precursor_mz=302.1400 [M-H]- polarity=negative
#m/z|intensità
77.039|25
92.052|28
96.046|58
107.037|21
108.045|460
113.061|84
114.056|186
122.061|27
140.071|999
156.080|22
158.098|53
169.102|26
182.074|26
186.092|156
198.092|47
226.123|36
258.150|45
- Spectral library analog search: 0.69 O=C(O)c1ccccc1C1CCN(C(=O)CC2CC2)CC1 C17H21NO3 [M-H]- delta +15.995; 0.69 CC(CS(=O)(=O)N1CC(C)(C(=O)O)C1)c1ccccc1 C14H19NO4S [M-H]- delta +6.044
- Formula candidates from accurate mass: C17H21NO4 (+0.7 ppm), C14H22FNO5 (-3.0 ppm), C15H18FN5O (-7.5 ppm); 23 CHNOPSFCl formulas within 10 ppm
- What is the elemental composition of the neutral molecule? C17H21NO4
- SMILES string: COC1(C(=O)N2CCC(c3ccccc3C(=O)O)CC2)CC1
- Identify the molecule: 2-[1-(1-methoxycyclopropanecarbonyl)piperidin-4-yl]benzoic acid
- MS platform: Bruker timsTOF Pro 2
- Energy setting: 40 eV
- CCS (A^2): 178.1
